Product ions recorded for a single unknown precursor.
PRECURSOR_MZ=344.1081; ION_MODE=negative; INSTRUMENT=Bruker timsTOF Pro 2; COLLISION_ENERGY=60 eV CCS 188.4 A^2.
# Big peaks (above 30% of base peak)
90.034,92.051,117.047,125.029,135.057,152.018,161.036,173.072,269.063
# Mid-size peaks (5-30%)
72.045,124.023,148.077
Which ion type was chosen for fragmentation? [M-H]-
Which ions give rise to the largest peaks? 161.036 C8H5N2O2-, 152.018 C7H6NOS-, 135.057 C7H7N2O-, 117.047 C7H5N2-, 92.051 C6H6N-
Looking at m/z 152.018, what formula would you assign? C7H6NOS-
Which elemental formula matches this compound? C17H19N3O3S
Elucidated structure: CCC(=O)Nc1cccc(C(=O)Nc2sc(C)c(C)c2C(N)=O)c1
Proposed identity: 4,5-dimethyl-2-(3-propanamidobenzamido)thiophene-3-carboxamide
